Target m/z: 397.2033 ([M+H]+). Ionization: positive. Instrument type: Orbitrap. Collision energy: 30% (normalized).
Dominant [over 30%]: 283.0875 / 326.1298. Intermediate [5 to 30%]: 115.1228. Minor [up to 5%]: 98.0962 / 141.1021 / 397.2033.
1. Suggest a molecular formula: C22H25FN4O2
2. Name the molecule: Toceranib
3. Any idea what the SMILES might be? Cc1[nH]c(C=C2C(=O)Nc3ccc(F)cc32)c(C)c1C(=O)NCCN1CCCC1
